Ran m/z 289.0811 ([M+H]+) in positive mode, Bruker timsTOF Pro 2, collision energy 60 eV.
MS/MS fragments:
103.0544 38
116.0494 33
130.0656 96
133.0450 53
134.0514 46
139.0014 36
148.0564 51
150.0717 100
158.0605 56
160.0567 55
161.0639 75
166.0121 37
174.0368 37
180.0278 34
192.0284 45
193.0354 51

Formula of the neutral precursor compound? C15H13FN2OS
Inferred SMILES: O=C1CCc2cc(-c3csc(C4CC4)n3)c(F)cc2N1
